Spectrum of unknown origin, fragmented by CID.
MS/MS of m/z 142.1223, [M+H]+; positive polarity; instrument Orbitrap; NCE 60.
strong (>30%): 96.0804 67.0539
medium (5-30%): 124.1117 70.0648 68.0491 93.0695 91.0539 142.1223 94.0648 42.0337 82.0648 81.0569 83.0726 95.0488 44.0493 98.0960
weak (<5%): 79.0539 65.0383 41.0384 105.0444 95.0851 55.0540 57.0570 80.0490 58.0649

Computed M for [M+H]+: 142.1223 - 1.0073 = 141.1150
With 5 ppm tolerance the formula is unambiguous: C8H15NO (-2.4 ppm, RDBE 2).
Annotated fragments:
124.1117 C8H14N+, loss of water (H2O)
96.0804 C6H10N+, loss of C2H6O
93.0695 C7H9+, loss of CH7NO
91.0539 C7H7+, loss of CH9NO
70.0648 C4H8N+, loss of C4H8O; pyrrolinium (proline/pyrrolidine immonium)
68.0491 C4H6N+, loss of C4H10O
67.0539 C5H7+, loss of C3H9NO
Structural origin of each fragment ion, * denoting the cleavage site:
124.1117 *C1CC2CCC(C1)N2C
The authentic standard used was Tropine, C8H15NO, SMILES CN1C2CCC1CC(O)C2.
Natural-product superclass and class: Alkaloids / Ornithine alkaloids / Tropane alkaloids
